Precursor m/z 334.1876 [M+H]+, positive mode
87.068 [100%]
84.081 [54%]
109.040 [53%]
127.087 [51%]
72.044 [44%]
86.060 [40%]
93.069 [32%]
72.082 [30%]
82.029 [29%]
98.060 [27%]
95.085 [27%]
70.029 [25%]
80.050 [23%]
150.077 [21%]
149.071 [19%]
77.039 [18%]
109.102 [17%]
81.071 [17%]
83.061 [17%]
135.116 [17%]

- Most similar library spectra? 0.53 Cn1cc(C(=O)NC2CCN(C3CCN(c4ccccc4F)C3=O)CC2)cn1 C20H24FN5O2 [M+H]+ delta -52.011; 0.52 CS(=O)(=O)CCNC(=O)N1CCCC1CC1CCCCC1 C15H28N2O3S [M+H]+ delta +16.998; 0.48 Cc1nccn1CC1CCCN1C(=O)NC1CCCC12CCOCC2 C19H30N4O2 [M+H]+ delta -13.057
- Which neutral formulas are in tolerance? C16H23N5O3 (+0.7 ppm), C11H23F4N5O2 (+4.6 ppm), C16H23F4N3 (-7.5 ppm); 21 CHNOPSFCl formulas within 10 ppm
- What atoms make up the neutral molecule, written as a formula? C16H23N5O3
- Compute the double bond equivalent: 8
- Annotated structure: CN(C)Cc1cc(C(=O)NC(c2nc(C3CC3)no2)C(C)C)no1
- MS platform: Bruker timsTOF Pro 2
- Which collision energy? 60 eV
- Collision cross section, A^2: 182.1
